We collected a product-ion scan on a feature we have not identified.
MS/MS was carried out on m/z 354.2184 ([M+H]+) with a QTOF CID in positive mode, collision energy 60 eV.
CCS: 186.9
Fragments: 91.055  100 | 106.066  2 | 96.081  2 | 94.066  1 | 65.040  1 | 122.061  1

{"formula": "C21H27N3O2", "smiles": "Cc1cnccc1CNC(=O)CC1(O)CCCN(Cc2ccccc2)C1"}
